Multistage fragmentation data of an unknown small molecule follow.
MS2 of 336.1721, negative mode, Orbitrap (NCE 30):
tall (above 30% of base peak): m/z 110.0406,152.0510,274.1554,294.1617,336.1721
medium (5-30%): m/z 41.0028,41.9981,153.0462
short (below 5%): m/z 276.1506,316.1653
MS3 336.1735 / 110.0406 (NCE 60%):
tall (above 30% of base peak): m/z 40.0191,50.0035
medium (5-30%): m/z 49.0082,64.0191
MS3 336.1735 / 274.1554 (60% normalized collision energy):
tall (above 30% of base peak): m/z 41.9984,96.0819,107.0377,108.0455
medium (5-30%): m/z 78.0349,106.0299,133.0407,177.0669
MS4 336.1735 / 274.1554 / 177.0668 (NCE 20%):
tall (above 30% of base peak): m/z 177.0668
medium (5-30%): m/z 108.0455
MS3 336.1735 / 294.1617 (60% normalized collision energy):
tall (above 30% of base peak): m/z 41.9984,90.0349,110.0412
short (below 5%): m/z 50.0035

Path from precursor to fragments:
C17H23FN3O3-, minus C11H18N2O3 gives C6H5FN-
C17H23FN3O3-, minus C2H3FO gives C15H20N3O2-, minus C6H11N gives C9H9N2O2-
C17H23FN3O3-, minus C2H2O gives C15H21FN3O2-
ADDUCT	[M-H]-
FORMULA	C17H24FN3O3
SMILES	CCC(CO)N1CCN(C(=O)c2cc(NC(C)=O)ccc2F)CC1
